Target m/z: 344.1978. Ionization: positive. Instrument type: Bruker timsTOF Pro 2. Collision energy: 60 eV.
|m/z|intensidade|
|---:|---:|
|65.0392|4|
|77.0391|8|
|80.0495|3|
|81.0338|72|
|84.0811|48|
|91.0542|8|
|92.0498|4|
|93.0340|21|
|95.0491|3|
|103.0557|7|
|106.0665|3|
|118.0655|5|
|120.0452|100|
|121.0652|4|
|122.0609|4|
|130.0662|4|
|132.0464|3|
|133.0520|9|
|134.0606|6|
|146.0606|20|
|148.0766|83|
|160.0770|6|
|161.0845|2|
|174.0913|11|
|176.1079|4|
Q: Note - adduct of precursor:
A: [M+H]+
Q: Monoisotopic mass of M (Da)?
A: 343.1896
Q: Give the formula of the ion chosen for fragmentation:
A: C19H26N3O3+
Q: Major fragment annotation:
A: 174.0913 C11H12NO+, 148.0766 C9H10NO+, 146.0606 C9H8NO+, 133.0520 C8H7NO+, 120.0452 C7H6NO+, 93.0340 C6H5O+, 84.0811 C5H10N+, 81.0338 C5H5O+
Q: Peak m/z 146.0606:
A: C9H8NO+
Q: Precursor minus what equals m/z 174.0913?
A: C8H14N2O2
Q: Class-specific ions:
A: 77.0391 = phenyl
Q: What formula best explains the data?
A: C19H25N3O3
Q: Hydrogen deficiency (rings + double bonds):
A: 9
Q: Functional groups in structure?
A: amide, tertiary amine, aniline nitrogen, benzene ring, furan
Q: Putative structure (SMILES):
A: CCN1CC(CN(C)CC(=O)NCc2ccco2)Oc2ccccc21
